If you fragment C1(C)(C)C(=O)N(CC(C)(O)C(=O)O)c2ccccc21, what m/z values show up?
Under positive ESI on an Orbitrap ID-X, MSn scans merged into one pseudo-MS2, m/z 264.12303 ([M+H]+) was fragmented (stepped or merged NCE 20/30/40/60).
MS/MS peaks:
115.05420 [6]
128.06204 [13]
129.06985 [11]
131.07282 [7]
132.08066 [12]
156.08071 [47]
157.08851 [62]
172.11205 [64]
190.12259 [7]
200.10695 [8]
218.11745 [100]
264.12270 [8]
